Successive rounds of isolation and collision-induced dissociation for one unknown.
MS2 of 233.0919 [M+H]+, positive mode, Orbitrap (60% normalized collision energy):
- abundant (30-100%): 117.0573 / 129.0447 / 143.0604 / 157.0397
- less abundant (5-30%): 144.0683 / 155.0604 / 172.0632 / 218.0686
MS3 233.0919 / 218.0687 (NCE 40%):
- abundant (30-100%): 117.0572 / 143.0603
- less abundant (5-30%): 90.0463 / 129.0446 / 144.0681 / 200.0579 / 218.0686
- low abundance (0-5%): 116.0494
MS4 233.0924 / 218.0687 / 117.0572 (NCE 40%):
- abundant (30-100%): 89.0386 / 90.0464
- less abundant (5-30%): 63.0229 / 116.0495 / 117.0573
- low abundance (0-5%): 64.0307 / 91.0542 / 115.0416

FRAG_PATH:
C12H13N2O3+, minus CH3 gives C11H10N2O3+
1. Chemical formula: C12H12N2O3
2. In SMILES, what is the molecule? COc1ccc(C)cc1-n1ccc(C(=O)O)n1
